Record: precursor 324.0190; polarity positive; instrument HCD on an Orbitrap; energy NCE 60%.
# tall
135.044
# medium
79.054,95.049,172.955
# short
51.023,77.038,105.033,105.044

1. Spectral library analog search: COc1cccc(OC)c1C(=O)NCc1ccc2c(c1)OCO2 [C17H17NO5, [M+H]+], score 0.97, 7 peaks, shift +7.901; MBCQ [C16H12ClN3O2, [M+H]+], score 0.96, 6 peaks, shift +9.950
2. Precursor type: [M+H]+
3. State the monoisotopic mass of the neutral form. 323.0116
4. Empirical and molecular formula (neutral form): C15H11Cl2NO3
5. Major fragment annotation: 172.955 C7H3Cl2O+; 135.044 C8H7O2+; 79.054 C6H7+
6. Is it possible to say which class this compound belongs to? Benzenoids > Benzene and substituted derivatives > Benzoic acids and derivatives
7. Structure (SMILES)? O=C(NCc1ccc2c(c1)OCO2)c1c(Cl)cccc1Cl
8. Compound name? Alda-1
